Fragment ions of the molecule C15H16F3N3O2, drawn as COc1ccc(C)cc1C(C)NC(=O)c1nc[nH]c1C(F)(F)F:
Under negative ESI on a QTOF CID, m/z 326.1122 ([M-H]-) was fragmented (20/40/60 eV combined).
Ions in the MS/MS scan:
| m/e | abundance | annotation |
| ---: | ---: | ---: |
| 135.018 | 10 | C4H2F3N2- |
| 138.011 | 17 | C5HFN3O- |
| 236.047 | 66 |  |
| 250.063 | 28 |  |
| 251.071 | 46 |  |
| 266.095 | 9 | C15H12N3O2- |
| 306.107 | 33 | C15H14F2N3O2- |
| 326.113 | 100 | C15H15F3N3O2- |
